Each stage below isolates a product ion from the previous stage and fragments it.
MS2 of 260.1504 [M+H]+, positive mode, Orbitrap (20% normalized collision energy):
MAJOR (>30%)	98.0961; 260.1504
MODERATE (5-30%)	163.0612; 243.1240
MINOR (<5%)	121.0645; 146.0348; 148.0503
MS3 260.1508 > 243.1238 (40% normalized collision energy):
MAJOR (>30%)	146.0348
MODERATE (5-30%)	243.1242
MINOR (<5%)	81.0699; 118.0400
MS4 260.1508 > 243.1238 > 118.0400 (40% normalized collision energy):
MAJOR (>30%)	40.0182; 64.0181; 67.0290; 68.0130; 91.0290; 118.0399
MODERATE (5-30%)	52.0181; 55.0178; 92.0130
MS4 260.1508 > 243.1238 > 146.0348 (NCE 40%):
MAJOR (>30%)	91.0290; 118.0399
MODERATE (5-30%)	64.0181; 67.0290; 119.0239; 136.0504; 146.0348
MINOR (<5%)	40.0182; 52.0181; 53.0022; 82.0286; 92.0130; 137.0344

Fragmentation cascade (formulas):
C13H18N5O+ -(H3N)-> C13H15N4O+ -(C7H11NO)-> C6H4N3+
C13H18N5O+ -(H3N)-> C13H15N4O+ -(C6H11N)-> C7H4N3O+
- Which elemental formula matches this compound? C13H17N5O
- Any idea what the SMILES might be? CC1NCCCC1NC(=O)c1cnc2nccn2c1
